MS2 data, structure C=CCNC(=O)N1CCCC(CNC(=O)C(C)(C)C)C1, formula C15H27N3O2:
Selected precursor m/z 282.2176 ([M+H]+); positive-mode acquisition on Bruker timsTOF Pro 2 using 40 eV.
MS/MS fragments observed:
above 30% of base peak:
141.1024
5-30%:
96.0808 98.0968 199.1799 225.1595
below 5%:
81.0698 85.0652 114.0915 124.0758
CCS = 171.0
